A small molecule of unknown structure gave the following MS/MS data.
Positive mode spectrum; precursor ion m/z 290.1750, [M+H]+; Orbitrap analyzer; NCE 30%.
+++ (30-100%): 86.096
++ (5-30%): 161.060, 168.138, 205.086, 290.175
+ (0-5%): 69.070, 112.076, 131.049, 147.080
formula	C17H23NO3
name	Tetrahydropiperine
smiles	O=C(CCCCc1ccc2c(c1)OCO2)N1CCCCC1
reported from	Piper tuberculatum, Piper swartzianum, Piper longum
